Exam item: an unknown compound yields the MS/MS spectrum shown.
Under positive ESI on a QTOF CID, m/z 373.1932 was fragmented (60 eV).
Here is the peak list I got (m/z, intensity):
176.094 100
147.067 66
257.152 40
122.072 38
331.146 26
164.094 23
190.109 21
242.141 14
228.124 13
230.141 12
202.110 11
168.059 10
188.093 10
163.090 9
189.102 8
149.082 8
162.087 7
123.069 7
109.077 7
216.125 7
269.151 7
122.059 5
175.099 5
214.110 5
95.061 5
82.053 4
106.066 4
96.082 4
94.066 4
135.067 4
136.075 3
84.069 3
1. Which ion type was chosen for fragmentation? [M+H]+
2. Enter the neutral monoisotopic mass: 372.1845
3. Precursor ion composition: C17H25N8S+
4. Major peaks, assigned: 331.146 C14H19N8S+; 147.067 C7H7N4+; 122.072 C6H8N3+
5. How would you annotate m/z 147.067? C7H7N4+
6. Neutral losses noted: C3H6 (propene) to 331.146
7. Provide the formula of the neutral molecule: C17H24N8S
8. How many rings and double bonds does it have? 10
9. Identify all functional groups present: secondary amine; piperidine; pyrazole; pyrimidine
10. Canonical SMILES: Cc1nc(Sc2nnc(C3CCNCC3)n2C(C)C)c2cnn(C)c2n1
